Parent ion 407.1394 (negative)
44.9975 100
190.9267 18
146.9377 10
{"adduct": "[M+HCOO]-", "neutral_mass": "362.1413", "formula": "C17H22N4O3S", "groups": "amide, piperidine, thiophene", "smiles": "CCC(=O)NCc1ccc(-c2noc(C3CCN(C(C)=O)CC3)n2)s1", "name": "N-({5-[5-(1-ACETYLPIPERIDIN-4-YL)-1,2,4-OXADIAZOL-3-YL]THIOPHEN-2-YL}METHYL)PROPANAMIDE", "instrument": "Orbitrap ID-X", "collision_energy": "20% (normalized)"}
